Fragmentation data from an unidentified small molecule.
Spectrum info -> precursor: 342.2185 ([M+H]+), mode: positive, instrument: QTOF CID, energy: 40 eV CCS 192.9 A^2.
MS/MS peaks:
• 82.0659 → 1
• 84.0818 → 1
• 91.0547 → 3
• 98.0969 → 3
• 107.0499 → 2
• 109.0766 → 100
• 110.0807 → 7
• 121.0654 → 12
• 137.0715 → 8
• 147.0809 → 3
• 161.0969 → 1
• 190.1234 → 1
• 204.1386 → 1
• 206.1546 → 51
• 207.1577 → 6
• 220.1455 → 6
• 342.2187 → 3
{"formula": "C20H27N3O2", "name": "2-(1,5-dimethyl-1H-pyrazol-4-yl)-1-{4-[(2-methoxyphenyl)methyl]piperidin-1-yl}ethan-1-one", "smiles": "COc1ccccc1CC1CCN(C(=O)Cc2cnn(C)c2C)CC1"}
